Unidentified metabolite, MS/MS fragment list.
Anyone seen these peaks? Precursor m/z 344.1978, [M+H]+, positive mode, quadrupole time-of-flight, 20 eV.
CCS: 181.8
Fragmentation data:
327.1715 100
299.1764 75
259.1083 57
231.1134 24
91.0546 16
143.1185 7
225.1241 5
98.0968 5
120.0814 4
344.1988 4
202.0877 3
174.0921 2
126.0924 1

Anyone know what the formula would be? C19H25N3O3. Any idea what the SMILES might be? NC(=O)CN(C(=O)C1CC(=O)N(Cc2ccccc2)C1)C1CCCC1.
